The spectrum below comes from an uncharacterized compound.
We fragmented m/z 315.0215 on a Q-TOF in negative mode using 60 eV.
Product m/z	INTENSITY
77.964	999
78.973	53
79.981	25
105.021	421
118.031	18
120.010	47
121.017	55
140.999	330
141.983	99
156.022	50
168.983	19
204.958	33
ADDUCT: [M-H]-
FORMULA: C12H13ClN2O4S
SMILES: C#CCC(NS(=O)(=O)c1cc(OC)ccc1Cl)C(N)=O
